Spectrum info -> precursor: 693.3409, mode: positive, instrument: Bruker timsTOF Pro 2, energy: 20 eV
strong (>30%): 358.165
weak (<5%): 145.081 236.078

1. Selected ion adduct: [2M+Na]+
2. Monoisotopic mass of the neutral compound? 335.1746
3. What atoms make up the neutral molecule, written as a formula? C19H21N5O
4. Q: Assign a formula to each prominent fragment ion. 358.165 C19H21N5NaO+
5. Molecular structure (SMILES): O=C(NCCc1ccccn1)NCCc1ccn(-c2ccccc2)n1
